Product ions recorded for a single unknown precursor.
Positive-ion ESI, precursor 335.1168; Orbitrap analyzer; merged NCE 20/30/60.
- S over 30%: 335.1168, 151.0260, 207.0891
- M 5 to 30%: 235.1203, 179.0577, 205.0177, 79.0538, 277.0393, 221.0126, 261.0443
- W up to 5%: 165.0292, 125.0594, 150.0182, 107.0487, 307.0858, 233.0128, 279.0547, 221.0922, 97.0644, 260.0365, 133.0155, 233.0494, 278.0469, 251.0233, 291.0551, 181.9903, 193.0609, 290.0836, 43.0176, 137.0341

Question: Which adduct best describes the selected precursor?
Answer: [M+H]+
Question: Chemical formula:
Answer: C15H18N4O3S
Question: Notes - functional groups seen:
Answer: benzene ring
Question: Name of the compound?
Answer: 6-(3,4,5-triethoxyphenyl)-[1,2,4]triazolo[3,4-b][1,3,4]thiadiazole
Question: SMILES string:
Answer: CCOc1cc(-c2nn3cnnc3s2)cc(OCC)c1OCC
